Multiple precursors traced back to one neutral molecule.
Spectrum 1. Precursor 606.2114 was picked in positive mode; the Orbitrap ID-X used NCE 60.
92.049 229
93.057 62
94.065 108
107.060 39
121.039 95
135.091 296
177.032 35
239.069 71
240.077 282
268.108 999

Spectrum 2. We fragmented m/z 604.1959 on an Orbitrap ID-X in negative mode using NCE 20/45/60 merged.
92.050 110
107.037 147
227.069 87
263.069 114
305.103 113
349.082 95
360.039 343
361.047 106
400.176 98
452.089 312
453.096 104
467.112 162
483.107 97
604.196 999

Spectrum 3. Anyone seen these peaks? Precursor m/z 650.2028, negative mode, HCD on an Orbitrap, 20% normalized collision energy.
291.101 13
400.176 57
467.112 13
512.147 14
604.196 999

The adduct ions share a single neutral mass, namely 605.2041 from 606.2114 as [M+H]+, 605.2032 from 604.1959 as [M-H]-, 605.2046 from 650.2028 as [M+HCOO]-.
1. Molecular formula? C32H27F4N5O3
2. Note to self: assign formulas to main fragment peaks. from the [M+H]+ precursor, 268.108 C15H14N3O2+, 240.077 C13H10N3O2+, 135.091 C8H11N2+, 94.065 C6H8N+, 92.049 C6H6N+
3. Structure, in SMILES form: CCOc1ccc(-n2c(C(C)N(Cc3cccnc3)C(=O)Cc3ccc(F)c(C(F)(F)F)c3)nc3ncccc3c2=O)cc1
